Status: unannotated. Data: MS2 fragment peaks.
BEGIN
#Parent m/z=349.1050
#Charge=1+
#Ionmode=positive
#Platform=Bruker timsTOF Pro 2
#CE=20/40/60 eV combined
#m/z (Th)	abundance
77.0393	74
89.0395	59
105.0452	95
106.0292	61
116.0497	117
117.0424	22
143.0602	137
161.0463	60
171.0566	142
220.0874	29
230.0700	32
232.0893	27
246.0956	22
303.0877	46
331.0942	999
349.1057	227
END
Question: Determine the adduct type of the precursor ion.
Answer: [M+H]+
Question: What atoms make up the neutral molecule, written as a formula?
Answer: C17H12N6O3
Question: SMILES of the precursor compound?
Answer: c1(-n2nc(C(=O)O)cc2C(=O)Nc2ccc3[nH]nnc3c2)ccccc1
Question: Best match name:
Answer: 5-[(1H-1,2,3-benzotriazol-5-yl)carbamoyl]-1-phenyl-1H-pyrazole-3-carboxylic acid
